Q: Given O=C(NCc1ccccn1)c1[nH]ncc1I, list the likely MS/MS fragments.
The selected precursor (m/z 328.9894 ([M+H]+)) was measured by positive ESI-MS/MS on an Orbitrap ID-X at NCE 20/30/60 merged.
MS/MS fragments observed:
65.0384 16
66.0099 7
92.0493 17 C6H6N+
109.0759 13 C6H9N2+
110.0599 100
155.0601 4
184.0743 6 C10H8N4+
220.9206 45 C4H2IN2O+
310.9790 76 C10H8IN4+
328.9894 96 C10H10IN4O+
